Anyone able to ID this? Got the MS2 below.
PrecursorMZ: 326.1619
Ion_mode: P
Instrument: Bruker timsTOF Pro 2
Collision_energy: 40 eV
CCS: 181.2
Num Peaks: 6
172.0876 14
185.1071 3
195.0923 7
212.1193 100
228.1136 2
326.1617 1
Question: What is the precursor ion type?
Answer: [M+H]+
Question: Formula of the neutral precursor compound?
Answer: C17H19N5O2
Question: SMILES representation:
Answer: Cc1ccc2ncnc(N3CC(O)C(Oc4cnn(C)c4)C3)c2c1
